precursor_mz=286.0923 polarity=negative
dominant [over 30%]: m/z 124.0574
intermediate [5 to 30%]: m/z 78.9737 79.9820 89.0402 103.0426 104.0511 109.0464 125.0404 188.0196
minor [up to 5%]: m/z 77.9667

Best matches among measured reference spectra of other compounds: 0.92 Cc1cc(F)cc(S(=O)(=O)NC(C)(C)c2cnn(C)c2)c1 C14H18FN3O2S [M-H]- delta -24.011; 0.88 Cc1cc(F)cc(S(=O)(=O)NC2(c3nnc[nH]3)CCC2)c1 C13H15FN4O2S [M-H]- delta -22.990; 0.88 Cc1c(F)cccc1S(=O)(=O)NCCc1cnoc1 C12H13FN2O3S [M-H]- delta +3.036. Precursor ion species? [M-H]-. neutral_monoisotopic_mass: 287.0991. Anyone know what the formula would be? C13H18FNO3S. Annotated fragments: 188.0196 C7H7FNO2S-; 109.0464 C7H6F-; 79.9820 H2NO2S-. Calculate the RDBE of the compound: 5. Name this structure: 3-fluoro-N-[(2-hydroxycyclopentyl)methyl]-5-methylbenzene-1-sulfonamide. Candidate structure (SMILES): Cc1cc(F)cc(S(=O)(=O)NCC2CCCC2O)c1. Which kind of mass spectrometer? Bruker timsTOF Pro 2. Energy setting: 60 eV. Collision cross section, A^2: 165.7.
